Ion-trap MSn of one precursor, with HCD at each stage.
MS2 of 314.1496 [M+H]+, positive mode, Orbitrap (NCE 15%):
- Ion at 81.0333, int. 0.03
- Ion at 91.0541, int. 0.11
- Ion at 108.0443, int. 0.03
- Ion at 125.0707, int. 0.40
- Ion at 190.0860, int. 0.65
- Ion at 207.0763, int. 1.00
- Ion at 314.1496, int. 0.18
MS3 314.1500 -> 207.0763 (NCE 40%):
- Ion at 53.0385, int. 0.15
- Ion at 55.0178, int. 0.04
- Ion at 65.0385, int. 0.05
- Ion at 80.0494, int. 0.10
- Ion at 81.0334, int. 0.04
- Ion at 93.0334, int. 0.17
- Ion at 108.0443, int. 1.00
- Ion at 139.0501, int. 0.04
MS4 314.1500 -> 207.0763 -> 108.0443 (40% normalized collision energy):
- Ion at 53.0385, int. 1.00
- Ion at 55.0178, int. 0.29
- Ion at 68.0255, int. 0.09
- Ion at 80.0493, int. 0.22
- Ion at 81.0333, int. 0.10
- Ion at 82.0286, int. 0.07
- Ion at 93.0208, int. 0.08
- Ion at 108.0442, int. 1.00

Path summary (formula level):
C17H20N3O3+ -(C7H9N)-> C10H11N2O3+ -(C4H5NO2)-> C6H6NO+
1. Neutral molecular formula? C17H19N3O3
2. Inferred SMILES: CC(=NNC(=O)CCC(=O)NCc1ccccc1)c1ccco1
